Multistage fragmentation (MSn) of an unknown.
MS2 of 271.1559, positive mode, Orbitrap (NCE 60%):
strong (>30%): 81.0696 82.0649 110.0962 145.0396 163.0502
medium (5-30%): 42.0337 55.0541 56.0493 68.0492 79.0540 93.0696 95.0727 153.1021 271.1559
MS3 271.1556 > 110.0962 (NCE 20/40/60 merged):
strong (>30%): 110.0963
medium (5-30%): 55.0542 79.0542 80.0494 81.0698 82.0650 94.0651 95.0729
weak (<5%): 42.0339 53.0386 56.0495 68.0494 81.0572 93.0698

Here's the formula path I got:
C15H19N4O+ -(C8H7N3O)-> C7H12N+
Q: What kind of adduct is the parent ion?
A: [M+H]+
Q: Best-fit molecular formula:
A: C15H18N4O
Q: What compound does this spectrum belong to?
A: Facinicline
Q: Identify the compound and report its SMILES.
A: O=C(NC1CN2CCC1CC2)c1n[nH]c2ccccc12
